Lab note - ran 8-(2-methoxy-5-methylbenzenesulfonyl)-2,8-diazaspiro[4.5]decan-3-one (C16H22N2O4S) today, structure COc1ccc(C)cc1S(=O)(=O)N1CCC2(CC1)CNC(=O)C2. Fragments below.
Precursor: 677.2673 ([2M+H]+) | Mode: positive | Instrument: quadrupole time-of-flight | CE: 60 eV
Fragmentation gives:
77.0397 9
91.0551 26
93.0710 16
111.0930 3
121.0650 11
137.0608 19
137.1083 16
153.1018 14
185.0274 100
CCS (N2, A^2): 253.6
